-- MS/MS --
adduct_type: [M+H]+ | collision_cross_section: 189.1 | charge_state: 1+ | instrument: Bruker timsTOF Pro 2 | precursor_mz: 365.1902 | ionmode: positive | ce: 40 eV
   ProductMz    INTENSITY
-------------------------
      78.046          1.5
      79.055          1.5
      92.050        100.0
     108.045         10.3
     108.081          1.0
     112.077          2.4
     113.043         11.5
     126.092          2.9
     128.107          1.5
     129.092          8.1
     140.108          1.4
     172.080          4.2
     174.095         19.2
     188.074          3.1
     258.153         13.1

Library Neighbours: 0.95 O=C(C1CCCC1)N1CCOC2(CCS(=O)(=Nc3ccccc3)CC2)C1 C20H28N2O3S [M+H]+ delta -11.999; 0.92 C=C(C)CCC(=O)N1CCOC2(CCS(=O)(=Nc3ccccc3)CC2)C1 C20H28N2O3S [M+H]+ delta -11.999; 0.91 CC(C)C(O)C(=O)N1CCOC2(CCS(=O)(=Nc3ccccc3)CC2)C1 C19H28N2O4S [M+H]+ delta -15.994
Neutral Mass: 364.1821
Formula: C19H28N2O3S
Precursor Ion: C19H29N2O3S+
Smiles: CCC(C)C(=O)N1CCOC2(CCS(=O)(=Nc3ccccc3)CC2)C1
